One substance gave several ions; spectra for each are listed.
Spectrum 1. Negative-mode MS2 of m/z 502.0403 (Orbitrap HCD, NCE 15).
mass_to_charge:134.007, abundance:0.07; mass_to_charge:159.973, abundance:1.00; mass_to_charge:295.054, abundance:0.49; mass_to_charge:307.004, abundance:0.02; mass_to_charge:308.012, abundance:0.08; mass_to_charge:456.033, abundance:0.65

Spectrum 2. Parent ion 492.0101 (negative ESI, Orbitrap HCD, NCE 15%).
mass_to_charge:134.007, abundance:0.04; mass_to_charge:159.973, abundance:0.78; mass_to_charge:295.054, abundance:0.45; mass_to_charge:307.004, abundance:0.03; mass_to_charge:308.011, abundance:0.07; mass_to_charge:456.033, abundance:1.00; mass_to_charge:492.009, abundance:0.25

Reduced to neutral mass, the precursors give 457.0421 from 502.0403 as [M+HCOO]-, 457.0407 from 492.0101 as [M+Cl]-.
{"formula": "C22H17Cl2N3O2S", "fragments": "from the [M+HCOO]- precursor, 456.033 C22H16Cl2N3O2S-, 159.973 C6H4Cl2N-, 134.007 C7H4NS-", "smiles": "Cc1cc(OCc2nc3ccccc3s2)ccc1NC(=O)Nc1ccc(Cl)c(Cl)c1", "name": "diflapolin"}
